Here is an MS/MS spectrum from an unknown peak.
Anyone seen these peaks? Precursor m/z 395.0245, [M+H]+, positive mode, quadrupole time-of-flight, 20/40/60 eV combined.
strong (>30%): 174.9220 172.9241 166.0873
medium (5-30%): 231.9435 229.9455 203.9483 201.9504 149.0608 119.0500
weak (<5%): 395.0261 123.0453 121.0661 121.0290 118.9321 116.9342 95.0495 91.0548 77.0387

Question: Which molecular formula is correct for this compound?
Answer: C16H15BrN2O5
Question: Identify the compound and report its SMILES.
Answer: O=C(CNC(=O)c1ccc(Br)o1)NCC1COc2ccccc2O1
